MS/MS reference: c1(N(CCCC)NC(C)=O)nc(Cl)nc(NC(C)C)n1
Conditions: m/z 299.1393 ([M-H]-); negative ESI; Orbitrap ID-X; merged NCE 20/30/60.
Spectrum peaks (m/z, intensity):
+++ [>30%] at m/z 299.1391 [C12H20ClN6O-].
++ [5-30%] at m/z 66.0091	157.0764	164.0807 [C6H8N6-]	221.1515 [C10H17N6-]	242.1174 [C10H17ClN5-]	243.0762 [C8H12ClN6O-].
+ [<5%] at m/z 155.0605.
